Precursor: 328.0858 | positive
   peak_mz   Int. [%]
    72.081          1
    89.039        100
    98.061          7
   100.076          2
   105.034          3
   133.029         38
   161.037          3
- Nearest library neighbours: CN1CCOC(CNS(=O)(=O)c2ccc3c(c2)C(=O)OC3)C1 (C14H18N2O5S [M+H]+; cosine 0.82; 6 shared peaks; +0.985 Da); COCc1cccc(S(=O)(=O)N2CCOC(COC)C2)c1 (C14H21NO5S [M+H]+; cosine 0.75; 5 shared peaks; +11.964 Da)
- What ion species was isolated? [M+H]+
- State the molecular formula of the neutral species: C14H17NO6S
- Give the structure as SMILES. COCC1CN(S(=O)(=O)c2ccc3c(c2)C(=O)OC3)CCO1
- MS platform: Bruker timsTOF Pro 2
- Which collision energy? 60 eV
- Collision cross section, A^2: 168.5
